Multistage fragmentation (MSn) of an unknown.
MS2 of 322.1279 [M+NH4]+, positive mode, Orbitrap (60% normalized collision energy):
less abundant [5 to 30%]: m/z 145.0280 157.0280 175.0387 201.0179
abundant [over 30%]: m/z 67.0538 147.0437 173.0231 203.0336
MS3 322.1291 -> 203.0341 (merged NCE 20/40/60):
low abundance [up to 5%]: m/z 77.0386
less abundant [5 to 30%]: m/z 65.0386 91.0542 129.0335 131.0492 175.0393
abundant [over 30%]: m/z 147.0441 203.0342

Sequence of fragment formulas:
C16H20NO6+ -(C5H13NO2)-> C11H7O4+
{"formula": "C16H16O6", "class": "Furanocoumarins", "np_class": "Shikimates and Phenylpropanoids > Coumarins > Furocoumarins", "smiles": "CC(C)(O)C(O)COc1c2occc2cc2ccc(=O)oc12", "name": "Heraclenol", "reported_from": "Skimmia laureola, Rhadinothamnus rudis, Metrodorea flavida and others"}
